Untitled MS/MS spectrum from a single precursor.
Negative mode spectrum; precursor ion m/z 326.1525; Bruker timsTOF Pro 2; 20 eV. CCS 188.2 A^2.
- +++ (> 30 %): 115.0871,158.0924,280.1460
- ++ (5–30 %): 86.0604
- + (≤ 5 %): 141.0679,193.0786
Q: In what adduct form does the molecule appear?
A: [M+HCOO]-
Q: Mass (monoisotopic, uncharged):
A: 281.1540
Q: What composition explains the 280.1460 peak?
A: C14H19FN3O2-
Q: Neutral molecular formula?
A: C14H20FN3O2
Q: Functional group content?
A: amide, urea, benzene ring, aryl fluoride
Q: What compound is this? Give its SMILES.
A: CC(C)(CNC(=O)NCCc1ccc(F)cc1)C(N)=O
Q: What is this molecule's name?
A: 3-({[2-(4-fluorophenyl)ethyl]carbamoyl}amino)-2,2-dimethylpropanamide
